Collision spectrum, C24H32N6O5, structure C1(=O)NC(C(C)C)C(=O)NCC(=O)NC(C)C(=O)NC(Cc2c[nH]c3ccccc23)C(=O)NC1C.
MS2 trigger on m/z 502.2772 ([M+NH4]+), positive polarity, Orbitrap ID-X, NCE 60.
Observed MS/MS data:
72.0808 | 100 "C4H10N+"; 99.0554 | 23; 129.1024 | 15; 130.0653 | 31 "C9H8N+"; 132.0809 | 28 "C9H10N+"; 158.0968 | 10;
159.0919 | 66 "C10H11N2+"; 170.0604 | 11; 171.0920 | 12; 185.1077 | 10; 187.0869 | 22; 230.1293 | 12
